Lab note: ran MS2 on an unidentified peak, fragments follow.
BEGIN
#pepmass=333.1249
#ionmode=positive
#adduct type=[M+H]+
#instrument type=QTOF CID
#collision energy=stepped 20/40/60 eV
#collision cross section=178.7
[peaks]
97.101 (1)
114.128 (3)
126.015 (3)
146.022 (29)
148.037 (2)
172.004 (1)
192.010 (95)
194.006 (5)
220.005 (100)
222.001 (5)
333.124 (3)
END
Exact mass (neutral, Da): 332.1170
Deduce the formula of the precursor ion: C15H20F3N2OS+
Peak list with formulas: 220.005 C8H5F3NOS+, 192.010 C7H5F3NS+, 146.022 C6H3F3N+
Identify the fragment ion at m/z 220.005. C8H5F3NOS+
Lost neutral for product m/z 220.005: C7H15N
Empirical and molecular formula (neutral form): C15H19F3N2OS
What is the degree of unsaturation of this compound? 6
What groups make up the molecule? amide; thioether; pyridine; trifluoromethyl
Connectivity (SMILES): O=C(CSc1ccc(C(F)(F)F)cn1)NC1CCCCCC1
